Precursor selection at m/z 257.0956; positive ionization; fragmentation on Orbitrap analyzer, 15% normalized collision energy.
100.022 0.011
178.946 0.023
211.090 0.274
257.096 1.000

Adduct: [M+H]+
Formula: C11H16N2O3S
Fragments: 211.090 C10H15N2OS+
Rdbe: 5
Groups: carboxylic acid; amide; thiazole
Smiles: Cc1ncc(C(=O)NC(CC(C)C)C(=O)O)s1
